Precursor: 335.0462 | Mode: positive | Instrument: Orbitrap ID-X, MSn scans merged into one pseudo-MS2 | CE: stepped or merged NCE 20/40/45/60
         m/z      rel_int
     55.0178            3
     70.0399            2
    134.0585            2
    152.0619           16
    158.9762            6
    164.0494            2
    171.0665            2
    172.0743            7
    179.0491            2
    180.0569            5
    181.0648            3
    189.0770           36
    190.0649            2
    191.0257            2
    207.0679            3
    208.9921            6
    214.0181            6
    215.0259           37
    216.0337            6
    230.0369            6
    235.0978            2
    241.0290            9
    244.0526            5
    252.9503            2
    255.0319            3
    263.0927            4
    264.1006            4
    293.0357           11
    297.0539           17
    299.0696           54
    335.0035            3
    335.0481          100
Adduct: [M+H]+
Candidate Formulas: C11H15N2O6PS (+0.2 ppm), C15H12Cl2N4O (+0.3 ppm), C8H13F2N2O8P (+3.5 ppm), C8H9Cl2FN10 (+4.9 ppm); 58 CHNOPSFCl formulas within 5 ppm
Formula: C15H12Cl2N4O
Fragments: 299.0696 C15H12ClN4O+; 215.0259 C13H8ClO+; 189.0770 C9H9N4O+
Neutral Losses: ClH (hydrogen chloride) to 299.0696
Rdbe: 11
Groups: ketone; benzene ring; aryl chloride
Smiles: O=C1CCCC2=C1C(c1ccc(Cl)cc1Cl)n1ncnc1N2
Name: 9-(2,4-dichlorophenyl)-5,6,7,9-tetrahydro[1,2,4]triazolo[5,1-b]quinazolin-8(4H)-one
